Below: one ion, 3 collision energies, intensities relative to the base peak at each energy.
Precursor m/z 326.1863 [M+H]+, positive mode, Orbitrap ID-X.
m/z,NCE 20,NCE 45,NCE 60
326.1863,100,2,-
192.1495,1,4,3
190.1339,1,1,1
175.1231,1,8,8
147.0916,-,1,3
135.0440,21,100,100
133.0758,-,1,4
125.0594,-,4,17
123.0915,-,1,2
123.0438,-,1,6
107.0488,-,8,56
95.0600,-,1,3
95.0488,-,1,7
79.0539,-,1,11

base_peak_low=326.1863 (C19H24N3O2+); base_peak_high=135.0440 (C8H7O2+)
What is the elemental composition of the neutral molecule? C19H23N3O2
Resolved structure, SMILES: Cc1ccc(O)cc1C(=O)N1CCCC2c3ncn(C)c3CCC21
